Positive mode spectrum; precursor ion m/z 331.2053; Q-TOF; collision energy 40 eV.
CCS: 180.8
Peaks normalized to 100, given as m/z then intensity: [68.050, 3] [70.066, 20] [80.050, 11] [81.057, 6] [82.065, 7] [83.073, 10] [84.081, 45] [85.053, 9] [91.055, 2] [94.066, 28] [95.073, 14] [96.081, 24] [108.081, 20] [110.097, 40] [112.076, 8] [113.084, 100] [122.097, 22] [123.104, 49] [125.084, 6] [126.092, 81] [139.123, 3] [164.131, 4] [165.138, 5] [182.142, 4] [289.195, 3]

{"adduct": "[M+H]+", "formula": "C16H30N2O3S", "smiles": "C1(N(CC2CCCN2S(=O)(=O)CCC(C)(C)C)C(C)=O)CC1"}
